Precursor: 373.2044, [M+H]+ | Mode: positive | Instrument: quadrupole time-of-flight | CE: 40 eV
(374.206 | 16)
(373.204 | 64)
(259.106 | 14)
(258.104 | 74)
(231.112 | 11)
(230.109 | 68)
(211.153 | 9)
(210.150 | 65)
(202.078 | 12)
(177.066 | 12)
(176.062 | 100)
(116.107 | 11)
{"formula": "C20H25FN4O2", "smiles": "CC1CN(C(=O)C2CCN(c3ncnc4cccc(F)c34)CC2)CC(C)O1"}
